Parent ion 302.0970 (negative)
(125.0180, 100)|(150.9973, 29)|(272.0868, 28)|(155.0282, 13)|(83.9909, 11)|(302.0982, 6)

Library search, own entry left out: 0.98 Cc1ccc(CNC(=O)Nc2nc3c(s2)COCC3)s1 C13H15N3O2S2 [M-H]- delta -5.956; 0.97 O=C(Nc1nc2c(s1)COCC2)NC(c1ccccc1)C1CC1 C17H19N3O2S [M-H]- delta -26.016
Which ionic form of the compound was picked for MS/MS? [M-H]-
Theoretical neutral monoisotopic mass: 303.1041
Proposed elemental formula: C15H17N3O2S
Exercise: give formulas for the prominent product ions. 272.0868 C14H14N3OS-; 150.9973 C6H3N2OS-; 125.0180 C5H5N2S-
SMILES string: Cc1cccc(CNC(=O)Nc2nc3c(s2)COCC3)c1
Instrument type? Bruker timsTOF Pro 2
Collision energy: stepped 20/40/60 eV
Collision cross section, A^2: 180.1
